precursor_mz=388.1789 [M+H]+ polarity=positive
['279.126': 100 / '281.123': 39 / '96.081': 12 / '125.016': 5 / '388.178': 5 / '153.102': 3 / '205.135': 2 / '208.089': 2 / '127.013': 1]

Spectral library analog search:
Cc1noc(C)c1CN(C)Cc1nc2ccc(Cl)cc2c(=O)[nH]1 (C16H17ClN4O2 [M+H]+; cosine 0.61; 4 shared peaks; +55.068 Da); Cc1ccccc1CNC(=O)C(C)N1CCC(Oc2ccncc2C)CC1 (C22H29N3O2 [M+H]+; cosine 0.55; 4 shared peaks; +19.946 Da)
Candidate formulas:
C21H26ClN3O2 (+0.7 ppm), C11H27ClFN9OS (-4.0 ppm), C22H21N5O2 (+5.4 ppm), C14H29NO11 (-6.3 ppm); 82 CHNOPSFCl formulas within 10 ppm
Q: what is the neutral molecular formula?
C21H26ClN3O2
Identified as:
N-[(4-chlorophenyl)methyl]-N-methyl-2-{4-[(3-methylpyridin-4-yl)oxy]piperidin-1-yl}acetamide
Proposed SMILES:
Cc1cnccc1OC1CCN(CC(=O)N(C)Cc2ccc(Cl)cc2)CC1
Which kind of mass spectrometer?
Bruker timsTOF Pro 2
Collision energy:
20 eV
CCS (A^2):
196.5
